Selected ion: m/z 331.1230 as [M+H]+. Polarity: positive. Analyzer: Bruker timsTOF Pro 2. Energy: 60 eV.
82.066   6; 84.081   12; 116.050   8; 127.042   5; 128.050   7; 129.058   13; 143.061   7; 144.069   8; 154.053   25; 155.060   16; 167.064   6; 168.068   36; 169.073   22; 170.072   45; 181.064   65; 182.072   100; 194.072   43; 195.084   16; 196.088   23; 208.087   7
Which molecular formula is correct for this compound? C16H18N4O2S. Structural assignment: N#Cc1cnc2ccccc2c1N1CCCC(NS(C)(=O)=O)C1.
